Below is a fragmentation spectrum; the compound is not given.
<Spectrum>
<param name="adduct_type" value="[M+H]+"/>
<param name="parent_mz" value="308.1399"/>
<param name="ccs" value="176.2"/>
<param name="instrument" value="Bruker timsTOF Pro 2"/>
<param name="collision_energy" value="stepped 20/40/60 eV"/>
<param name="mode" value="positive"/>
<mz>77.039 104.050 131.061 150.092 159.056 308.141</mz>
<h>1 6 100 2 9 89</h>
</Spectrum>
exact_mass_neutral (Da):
307.1321
Assignment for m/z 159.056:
C9H7N2O+
Identify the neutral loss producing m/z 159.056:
C9H11NO
State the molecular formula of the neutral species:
C18H17N3O2
Top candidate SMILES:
CC1CN(C(=O)Cc2c[nH]c3ncccc23)c2ccccc2O1
